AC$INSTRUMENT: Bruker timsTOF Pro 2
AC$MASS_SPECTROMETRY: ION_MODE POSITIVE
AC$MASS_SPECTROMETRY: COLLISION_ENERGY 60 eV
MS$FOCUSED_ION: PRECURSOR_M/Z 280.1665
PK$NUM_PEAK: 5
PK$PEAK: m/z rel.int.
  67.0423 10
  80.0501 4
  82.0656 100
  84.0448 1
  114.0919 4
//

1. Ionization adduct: [M+H]+
2. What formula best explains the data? C14H21N3O3
3. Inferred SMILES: COc1cccc(CNC(=O)C2CC(OC)CN2C)n1
